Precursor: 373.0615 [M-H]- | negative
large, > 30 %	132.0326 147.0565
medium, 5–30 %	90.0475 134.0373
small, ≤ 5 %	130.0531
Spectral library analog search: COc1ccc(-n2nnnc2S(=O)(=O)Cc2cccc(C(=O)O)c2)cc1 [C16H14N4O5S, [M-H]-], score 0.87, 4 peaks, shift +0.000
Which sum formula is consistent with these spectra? C16H14N4O5S
Top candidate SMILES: COc1ccccc1-n1nnnc1S(=O)(=O)Cc1ccc(C(=O)O)cc1
Which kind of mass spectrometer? Bruker timsTOF Pro 2
Which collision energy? 40 eV
Collision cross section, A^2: 177.3
